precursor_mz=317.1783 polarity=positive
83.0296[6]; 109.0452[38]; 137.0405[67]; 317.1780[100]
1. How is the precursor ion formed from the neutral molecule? [M+H]+
2. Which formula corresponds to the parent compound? C17H21FN4O
3. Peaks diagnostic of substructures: 109.0452 = fluorobenzyl
4. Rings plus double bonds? 9
5. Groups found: amide, benzene ring, aryl fluoride
6. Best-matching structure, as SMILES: c1(F)ccc(C(=O)N2CCn3c(CC(C)C)nnc3C2)c(C)c1
7. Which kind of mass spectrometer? Bruker timsTOF Pro 2
8. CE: stepped 20/40/60 eV
9. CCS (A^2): 177.7
